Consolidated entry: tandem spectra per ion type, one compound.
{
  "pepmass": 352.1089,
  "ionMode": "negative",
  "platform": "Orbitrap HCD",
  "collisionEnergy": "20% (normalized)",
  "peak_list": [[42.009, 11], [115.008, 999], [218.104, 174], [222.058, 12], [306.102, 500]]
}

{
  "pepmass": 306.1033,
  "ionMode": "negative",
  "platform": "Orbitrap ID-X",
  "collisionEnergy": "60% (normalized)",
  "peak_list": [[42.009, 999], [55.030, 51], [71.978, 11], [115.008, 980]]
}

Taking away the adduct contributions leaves 307.1107 from 352.1089 as [M+HCOO]-, 307.1106 from 306.1033 as [M-H]-.
Question: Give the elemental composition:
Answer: C13H17N5O2S
Question: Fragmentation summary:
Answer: from the [M+HCOO]- precursor, 306.102 C13H16N5O2S-, 115.008 C2H3N4S-
Question: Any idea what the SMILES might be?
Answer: CCOc1ccc(NC(=O)C(C)Sc2nnnn2C)cc1
